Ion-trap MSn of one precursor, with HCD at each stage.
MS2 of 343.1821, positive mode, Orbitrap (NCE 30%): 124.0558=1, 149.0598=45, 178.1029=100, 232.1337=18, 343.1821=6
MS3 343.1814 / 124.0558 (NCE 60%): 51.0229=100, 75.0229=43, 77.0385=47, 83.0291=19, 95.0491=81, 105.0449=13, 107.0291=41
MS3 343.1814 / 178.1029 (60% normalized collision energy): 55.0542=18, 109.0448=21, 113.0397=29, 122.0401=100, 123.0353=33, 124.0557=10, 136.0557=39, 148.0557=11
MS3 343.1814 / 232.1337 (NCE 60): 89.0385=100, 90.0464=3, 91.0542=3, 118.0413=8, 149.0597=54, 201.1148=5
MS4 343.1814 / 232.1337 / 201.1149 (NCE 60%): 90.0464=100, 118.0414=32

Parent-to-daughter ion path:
C20H24FN2O2+, minus C13H17NO2 gives C7H7FN+
C20H24FN2O2+, minus C9H11NO2 gives C11H13FN+
C20H24FN2O2+, minus C6H6FN gives C14H18NO2+, minus CH3O gives C13H15NO+
Ion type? [M+H]+. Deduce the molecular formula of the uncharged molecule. C20H23FN2O2. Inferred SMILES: COCc1ccc(C(=O)NC2CCCN(c3ccccc3F)C2)cc1.
